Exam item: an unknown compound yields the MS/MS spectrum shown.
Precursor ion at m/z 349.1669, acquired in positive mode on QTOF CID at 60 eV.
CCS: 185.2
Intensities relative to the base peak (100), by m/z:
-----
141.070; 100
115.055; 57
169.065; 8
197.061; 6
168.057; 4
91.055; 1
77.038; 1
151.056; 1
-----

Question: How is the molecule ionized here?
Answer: [M+H]+
Question: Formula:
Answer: C20H20N4O2
Question: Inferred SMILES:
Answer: CCc1nnc2n1CCN(C(=O)c1cccc(Oc3ccccc3)c1)C2
